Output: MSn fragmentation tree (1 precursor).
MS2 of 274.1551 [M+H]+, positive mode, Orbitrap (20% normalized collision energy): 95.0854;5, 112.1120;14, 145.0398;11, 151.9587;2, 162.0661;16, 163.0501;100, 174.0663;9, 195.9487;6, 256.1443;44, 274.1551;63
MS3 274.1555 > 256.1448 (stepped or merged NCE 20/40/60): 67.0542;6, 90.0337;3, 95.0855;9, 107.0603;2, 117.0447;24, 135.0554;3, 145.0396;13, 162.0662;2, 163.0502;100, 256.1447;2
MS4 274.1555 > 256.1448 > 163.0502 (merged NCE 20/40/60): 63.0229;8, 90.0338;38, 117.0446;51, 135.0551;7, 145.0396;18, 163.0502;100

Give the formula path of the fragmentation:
C15H20N3O2+ -(H2O)-> C15H18N3O+
1. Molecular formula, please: C15H19N3O2
2. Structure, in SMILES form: O=C(NCC(O)C1CCCC1)c1cc2cccnc2[nH]1
